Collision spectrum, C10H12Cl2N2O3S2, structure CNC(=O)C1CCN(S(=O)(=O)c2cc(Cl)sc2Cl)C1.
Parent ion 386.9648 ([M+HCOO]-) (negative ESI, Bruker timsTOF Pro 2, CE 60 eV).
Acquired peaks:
114.941;1.00[C4ClS-] 80.980;0.17[C4HS-] 114.937;0.16
Collision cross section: 186.4
